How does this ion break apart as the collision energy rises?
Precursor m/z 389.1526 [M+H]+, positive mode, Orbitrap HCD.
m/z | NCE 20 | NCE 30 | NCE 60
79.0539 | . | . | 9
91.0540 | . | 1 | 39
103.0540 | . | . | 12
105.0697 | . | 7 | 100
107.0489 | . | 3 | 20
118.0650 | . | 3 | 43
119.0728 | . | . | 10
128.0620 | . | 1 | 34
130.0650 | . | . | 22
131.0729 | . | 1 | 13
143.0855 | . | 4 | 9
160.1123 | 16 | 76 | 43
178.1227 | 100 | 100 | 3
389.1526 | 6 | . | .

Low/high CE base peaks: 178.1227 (C11H16NO+) / 105.0697 (C8H9+).
{"fragments": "178.1227 C11H16NO+; 160.1123 C11H14N+; 131.0729 C9H9N+; 130.0650 C9H8N+; 128.0620 C10H8+; 118.0650 C8H8N+; 107.0489 C7H7O+; 105.0697 C8H9+", "formula": "C20H24N2O4S", "smiles": "CC1CN(C(=O)NCc2ccc(S(C)(=O)=O)cc2)CC(c2ccccc2)O1"}
